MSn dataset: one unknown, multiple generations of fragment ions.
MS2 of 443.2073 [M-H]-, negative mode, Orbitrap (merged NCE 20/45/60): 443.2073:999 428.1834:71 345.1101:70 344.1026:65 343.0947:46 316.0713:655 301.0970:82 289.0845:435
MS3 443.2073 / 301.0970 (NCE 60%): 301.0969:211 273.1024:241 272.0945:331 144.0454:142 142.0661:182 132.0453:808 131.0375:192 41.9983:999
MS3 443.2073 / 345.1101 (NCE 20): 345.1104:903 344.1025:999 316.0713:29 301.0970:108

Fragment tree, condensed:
C26H27N4O3-, minus C7H14N2O gives C19H13N2O2-
C26H27N4O3-, minus C6H12N gives C20H15N3O3-
Q: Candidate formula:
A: C26H28N4O3
Q: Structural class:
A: Organic acids and derivatives > Carboxylic acids and derivatives > Amino acids, peptides, and analogues
Q: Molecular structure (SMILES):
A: COc1ccc2[nH]cc(C=C3C(=O)Nc4ccc(NC(=O)CCN5CCCCC5)cc43)c2c1
